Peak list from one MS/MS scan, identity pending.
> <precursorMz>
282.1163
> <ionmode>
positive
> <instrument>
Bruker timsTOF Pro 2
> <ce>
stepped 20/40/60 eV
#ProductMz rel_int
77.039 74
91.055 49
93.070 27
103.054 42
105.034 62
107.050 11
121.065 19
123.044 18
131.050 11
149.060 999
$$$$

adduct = [M+H]+
formula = C14H19NO3S
smiles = CC(C)NC(=O)CSCc1cccc2c1OCCO2
